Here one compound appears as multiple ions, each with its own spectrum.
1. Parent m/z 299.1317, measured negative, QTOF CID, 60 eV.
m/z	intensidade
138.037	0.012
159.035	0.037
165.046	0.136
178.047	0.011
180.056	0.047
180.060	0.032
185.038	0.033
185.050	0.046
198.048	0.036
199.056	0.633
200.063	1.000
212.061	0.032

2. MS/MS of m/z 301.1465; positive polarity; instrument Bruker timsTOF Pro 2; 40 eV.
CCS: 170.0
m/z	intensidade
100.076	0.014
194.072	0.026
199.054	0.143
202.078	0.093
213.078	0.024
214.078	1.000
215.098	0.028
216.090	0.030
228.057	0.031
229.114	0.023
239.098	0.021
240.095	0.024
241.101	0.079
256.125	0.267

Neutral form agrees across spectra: 300.1390 from 299.1317 as [M-H]-, 300.1392 from 301.1465 as [M+H]+.
Question: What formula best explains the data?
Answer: C16H17FN4O
Question: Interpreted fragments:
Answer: from the [M-H]- precursor, 200.063 C11H7FN3-; 198.048 C11H5FN3-; 185.050 C11H6FN2-; 180.056 C11H6N3-; 165.046 C11H5N2-
Question: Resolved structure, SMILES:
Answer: Cc1cc(F)cc2c(NCC(C)(C)C(N)=O)c(C#N)cnc12
